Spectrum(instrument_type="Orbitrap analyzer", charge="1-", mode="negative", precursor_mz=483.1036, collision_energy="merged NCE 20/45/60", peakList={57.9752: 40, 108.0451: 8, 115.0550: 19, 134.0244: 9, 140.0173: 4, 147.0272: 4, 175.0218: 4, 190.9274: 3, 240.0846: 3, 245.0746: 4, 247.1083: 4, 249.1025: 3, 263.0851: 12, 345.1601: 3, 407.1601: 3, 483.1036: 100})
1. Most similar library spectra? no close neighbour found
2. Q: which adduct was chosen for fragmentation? [M-H]-
3. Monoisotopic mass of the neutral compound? 484.1127
4. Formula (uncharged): C24H24N2O5S2
5. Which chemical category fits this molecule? Benzene and substituted derivatives / Benzoic acids and derivatives
6. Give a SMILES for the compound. c1cc(C)ccc1C=C1SC(=S)N(CCCCCC(=O)Nc2ccc(C(=O)O)c(O)c2)C1=O
